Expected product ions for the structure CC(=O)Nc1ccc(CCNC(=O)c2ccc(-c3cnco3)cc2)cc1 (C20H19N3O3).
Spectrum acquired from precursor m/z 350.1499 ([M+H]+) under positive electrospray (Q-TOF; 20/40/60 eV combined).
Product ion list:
HIGH (>30%): 120.081 / 172.040. MID (5-30%): 84.081 / 89.039 / 103.055 / 116.050 / 121.065 / 144.045 / 151.076 / 162.092 / 170.129 / 350.150. LOW (<5%): 77.039 / 91.054 / 332.139.
Ion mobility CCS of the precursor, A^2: 181.3
